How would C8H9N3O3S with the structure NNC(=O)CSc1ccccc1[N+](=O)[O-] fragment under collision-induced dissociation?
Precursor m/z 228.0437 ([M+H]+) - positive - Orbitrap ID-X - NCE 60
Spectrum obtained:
high [30-100%] at m/z 43.0178, 55.0289, 73.0394.
mid [5-30%] at m/z 44.9793, 51.0228, 65.0384, 78.0336, 80.0492, 138.0007.
low [0-5%] at m/z 96.0442, 98.0058.
